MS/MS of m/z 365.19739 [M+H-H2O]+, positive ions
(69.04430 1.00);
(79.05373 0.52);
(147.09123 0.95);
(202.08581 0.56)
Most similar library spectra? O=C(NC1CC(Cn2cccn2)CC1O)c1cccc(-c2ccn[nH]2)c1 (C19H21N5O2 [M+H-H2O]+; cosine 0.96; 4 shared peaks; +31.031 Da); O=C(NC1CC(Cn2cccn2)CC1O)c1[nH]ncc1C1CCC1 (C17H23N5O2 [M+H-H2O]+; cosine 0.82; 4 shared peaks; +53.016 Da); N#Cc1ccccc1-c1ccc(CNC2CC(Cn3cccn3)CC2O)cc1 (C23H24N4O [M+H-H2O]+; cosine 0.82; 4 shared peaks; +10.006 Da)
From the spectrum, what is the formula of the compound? C21H26N4O3
Precursor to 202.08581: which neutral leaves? C9H13N3
Which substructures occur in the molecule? amide; alcohol; methoxy; benzene ring; indole; pyrazole
Compound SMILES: COCCn1ccc2c(C(=O)NC3CC(Cn4cccn4)CC3O)cccc21
Instrument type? Orbitrap ID-X
CE: 30% (normalized)
